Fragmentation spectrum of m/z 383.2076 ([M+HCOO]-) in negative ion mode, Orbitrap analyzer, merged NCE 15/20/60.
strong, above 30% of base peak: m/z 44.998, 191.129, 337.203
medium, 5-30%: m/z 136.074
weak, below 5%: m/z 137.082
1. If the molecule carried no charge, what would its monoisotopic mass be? 338.2107
2. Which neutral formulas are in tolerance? C15H26F4N4 (+0.1 ppm), C14H31ClN4O3 (+2.7 ppm), C20H26N4O (-3.7 ppm), C12H28ClFN8 (-4.6 ppm); 14 CHNOPSFCl formulas within 5 ppm
3. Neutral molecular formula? C20H26N4O
4. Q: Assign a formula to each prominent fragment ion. 191.129 C10H15N4-, 136.074 C6H8N4-
5. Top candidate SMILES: N(C(=O)CCCc1ccccc1)c1c(C)nc(N2CCCC2)nc1C
